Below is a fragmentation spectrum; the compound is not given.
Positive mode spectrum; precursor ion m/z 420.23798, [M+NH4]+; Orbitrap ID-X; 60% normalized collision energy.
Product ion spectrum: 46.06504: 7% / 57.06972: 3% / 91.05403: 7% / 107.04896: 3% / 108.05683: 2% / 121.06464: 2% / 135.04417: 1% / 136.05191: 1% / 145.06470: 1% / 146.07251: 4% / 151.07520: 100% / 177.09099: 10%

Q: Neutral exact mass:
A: 402.2042
Q: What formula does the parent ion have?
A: C23H34NO6+
Q: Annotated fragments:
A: 177.09099 C11H13O2+; 151.07520 C9H11O2+; 91.05403 C7H7+
Q: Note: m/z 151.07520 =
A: C9H11O2+
Q: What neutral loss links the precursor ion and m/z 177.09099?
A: C12H21NO4
Q: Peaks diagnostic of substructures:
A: 121.06464 = methoxybenzyl; 107.04896 = hydroxybenzyl; 91.05403 = benzyl/tropylium; 57.06972 = butyl cation
Q: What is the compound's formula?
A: C23H30O6
Q: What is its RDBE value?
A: 9
Q: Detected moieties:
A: ester, alcohol, methoxy, benzene ring
Q: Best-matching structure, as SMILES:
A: COc1ccc(CCC(O)c2cccc(OCC(=O)OC(C)(C)C)c2)cc1OC
